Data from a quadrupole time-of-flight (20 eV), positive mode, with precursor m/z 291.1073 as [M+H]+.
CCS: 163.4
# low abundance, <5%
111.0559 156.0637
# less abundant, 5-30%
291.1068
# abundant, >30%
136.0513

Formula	C11H13F3N4O2
Fragments	156.0637 C5H9F3NO+
Smiles	COC1(C(F)(F)F)CN(C(=O)Nc2ccnnc2C)C1
Name	3-methoxy-N-(3-methylpyridazin-4-yl)-3-(trifluoromethyl)azetidine-1-carboxamide
